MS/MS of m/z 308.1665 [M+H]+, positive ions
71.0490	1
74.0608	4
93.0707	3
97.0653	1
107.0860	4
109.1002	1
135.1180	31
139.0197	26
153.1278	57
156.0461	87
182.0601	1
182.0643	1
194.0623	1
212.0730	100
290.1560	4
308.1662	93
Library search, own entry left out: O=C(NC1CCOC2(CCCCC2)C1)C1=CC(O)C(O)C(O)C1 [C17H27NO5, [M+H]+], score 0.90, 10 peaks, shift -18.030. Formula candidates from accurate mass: C10H22FN7OS (+0.5 ppm), C17H22FNO3 (+2.8 ppm), C12H22F5NO2 (+7.0 ppm); 21 CHNOPSFCl formulas within 10 ppm. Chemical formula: C17H22FNO3. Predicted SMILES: O=C(NC1CCOC2(CCCCC2)C1)c1ccc(O)cc1F. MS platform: Bruker timsTOF Pro 2. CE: 20 eV. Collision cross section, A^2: 171.5.
